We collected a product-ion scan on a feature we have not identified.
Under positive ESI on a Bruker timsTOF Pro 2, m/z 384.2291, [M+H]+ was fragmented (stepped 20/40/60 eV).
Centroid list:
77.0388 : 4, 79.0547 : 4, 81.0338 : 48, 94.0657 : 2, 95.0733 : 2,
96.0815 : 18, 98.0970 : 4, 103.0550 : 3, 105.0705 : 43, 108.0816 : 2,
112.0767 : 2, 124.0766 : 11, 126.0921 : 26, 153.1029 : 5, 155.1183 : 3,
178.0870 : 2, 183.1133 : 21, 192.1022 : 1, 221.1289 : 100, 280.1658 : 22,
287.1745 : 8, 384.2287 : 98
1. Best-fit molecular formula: C22H29N3O3
2. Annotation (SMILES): CN(C(=O)CN1CCC(C(=O)NCc2ccco2)CC1)C(C)c1ccccc1
